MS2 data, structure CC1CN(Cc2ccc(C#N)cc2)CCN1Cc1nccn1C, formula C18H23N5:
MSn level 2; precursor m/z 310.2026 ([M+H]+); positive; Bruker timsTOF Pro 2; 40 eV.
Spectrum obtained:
strong (>30%): 95.0609 213.1264
medium (5-30%): 84.0814 97.0766 112.1001 116.0500 171.0923 185.1079 228.1504
CCS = 180.2
